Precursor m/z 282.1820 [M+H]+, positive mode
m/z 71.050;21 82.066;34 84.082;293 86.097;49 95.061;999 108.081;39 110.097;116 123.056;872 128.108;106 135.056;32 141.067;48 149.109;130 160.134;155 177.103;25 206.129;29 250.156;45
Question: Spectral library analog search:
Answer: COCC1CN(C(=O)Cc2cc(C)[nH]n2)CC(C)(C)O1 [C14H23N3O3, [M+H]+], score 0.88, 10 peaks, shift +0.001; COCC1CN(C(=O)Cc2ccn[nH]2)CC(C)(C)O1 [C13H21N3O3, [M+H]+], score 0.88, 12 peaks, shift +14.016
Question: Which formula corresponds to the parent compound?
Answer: C14H23N3O3
Question: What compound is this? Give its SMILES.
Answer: COCC1CN(C(=O)Cc2ccnn2C)CC(C)(C)O1
Question: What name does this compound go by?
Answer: 1-[6-(methoxymethyl)-2,2-dimethylmorpholin-4-yl]-2-(1-methyl-1H-pyrazol-5-yl)ethan-1-one
Question: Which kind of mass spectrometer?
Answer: Bruker timsTOF Pro 2
Question: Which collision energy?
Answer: 40 eV
Question: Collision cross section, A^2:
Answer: 173.1
